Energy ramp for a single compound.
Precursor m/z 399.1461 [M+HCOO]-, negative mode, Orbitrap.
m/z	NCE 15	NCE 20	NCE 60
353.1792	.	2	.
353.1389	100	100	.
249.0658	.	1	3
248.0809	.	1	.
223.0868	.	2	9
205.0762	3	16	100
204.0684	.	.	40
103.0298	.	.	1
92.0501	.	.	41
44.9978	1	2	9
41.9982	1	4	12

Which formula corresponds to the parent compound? C22H18N4O. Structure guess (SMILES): c1cc(-c2cc(C(=O)NCCc3ccncc3)c3ccccc3n2)ccn1. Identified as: 2-(pyridin-4-yl)-N-[2-(pyridin-4-yl)ethyl]quinoline-4-carboxamide.
